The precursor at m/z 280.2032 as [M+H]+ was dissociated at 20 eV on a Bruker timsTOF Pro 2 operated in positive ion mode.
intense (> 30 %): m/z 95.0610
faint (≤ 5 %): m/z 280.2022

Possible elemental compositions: C13H30NO3P (-1.5 ppm), C8H25N9S (+2.0 ppm), C15H25N3O2 (+4.5 ppm), C10H23F2N7 (-8.5 ppm), C8H22FN9O (+10.0 ppm); 10 CHNOPSFCl formulas within 10 ppm. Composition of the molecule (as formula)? C15H25N3O2. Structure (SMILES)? Cn1nccc1COCC(=O)N1CCCC1C(C)(C)C.
